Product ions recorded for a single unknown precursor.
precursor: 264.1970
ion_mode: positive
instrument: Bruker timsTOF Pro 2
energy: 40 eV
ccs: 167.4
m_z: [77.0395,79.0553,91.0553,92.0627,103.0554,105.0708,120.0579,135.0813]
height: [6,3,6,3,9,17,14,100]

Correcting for [M+H]+, the parent compound comes out at 264.1970 - 1.0073 = 263.1897 Da.
Q: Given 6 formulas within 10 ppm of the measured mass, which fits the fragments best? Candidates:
C13H26FNO3 +0.2 ppm, 0%
C9H25N7S +1.9 ppm, 0%
C16H25NO2 +4.5 ppm, 100%
C11H26ClN5 +7.8 ppm, 72%
C11H23F2N5 -9.2 ppm, 2%
Fragment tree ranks C16H25NO2 first (+4.5 ppm, RDBE 5).
Can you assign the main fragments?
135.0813 C9H11O+, loss of C7H15NO
120.0579 C8H8O+, loss of C8H18NO
105.0708 C8H9+, loss of C8H17NO2
103.0554 C8H7+, loss of C8H19NO2
91.0553 C7H7+, loss of C9H19NO2; benzyl/tropylium
Correct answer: CCC1(O)CCN(Cc2ccc(C)c(OC)c2)CC1 with formula C16H25NO2
